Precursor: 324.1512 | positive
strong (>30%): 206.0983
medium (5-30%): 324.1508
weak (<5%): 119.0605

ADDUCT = [M+H]+
FORMULA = C19H18FN3O
SMILES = O=C(NCCn1cnc2ccccc21)C1(c2ccc(F)cc2)CC1
INSTRUMENT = Bruker timsTOF Pro 2
COLLISION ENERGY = 20 eV
CCS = 177.2
